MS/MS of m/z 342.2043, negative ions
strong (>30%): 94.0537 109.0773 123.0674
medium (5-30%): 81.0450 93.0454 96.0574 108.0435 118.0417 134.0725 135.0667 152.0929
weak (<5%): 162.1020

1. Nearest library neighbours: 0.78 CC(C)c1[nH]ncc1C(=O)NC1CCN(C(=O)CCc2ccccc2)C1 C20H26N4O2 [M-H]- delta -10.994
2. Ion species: [M-H]-
3. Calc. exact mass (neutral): 343.2121
4. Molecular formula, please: C17H25N7O
5. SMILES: CNc1cc(N2CCCC2CNC(=O)c2cc(C(C)C)[nH]n2)ncn1
6. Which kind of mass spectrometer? Bruker timsTOF Pro 2
7. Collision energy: 60 eV
8. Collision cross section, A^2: 201.6
